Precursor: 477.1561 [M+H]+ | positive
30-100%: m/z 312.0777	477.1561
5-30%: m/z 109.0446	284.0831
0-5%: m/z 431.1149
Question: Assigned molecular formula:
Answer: C25H21FN4O5
Question: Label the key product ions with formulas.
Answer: 431.1149 C23H16FN4O4+, 312.0777 C16H11FN3O3+, 284.0831 C15H11FN3O2+, 109.0446 C7H6F+
Question: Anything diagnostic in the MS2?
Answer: 109.0446 = fluorobenzyl
Question: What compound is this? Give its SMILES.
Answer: CCOC(=O)c1ccccc1NC(=O)Cn1c(=O)n(Cc2ccc(F)cc2)c(=O)c2ncccc21
Question: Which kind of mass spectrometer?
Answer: Orbitrap ID-X
Question: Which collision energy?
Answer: 20% (normalized)
